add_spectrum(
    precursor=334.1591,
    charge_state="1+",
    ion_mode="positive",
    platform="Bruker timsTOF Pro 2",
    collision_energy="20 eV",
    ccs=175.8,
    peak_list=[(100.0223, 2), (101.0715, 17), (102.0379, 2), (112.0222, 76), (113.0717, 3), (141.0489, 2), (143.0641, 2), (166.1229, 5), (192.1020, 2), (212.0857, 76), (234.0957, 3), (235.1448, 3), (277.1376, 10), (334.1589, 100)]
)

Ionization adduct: [M+H]+
Candidate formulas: C14H24FN3O3S (-1.3 ppm), C8H25FN7O2PS (+1.8 ppm), C17H23N3O2S (+2.2 ppm), C9H22ClF2N7O2 (+8.0 ppm), C14H25Cl2N5 (+9.4 ppm); 47 CHNOPSFCl formulas within 10 ppm
Give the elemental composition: C17H23N3O2S
Product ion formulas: 212.0857 C9H14N3OS+, 112.0222 C5H6NS+, 101.0715 C4H9N2O+
Detected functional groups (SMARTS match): urea, benzene ring, thiazole
Putative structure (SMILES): Cc1cccc(C)c1OCCNC(=O)N(C)Cc1scnc1C
